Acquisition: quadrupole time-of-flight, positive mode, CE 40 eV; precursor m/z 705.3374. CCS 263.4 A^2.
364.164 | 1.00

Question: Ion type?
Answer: [2M+Na]+
Question: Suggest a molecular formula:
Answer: C19H23N3O3
Question: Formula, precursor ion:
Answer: C38H46N6NaO6+
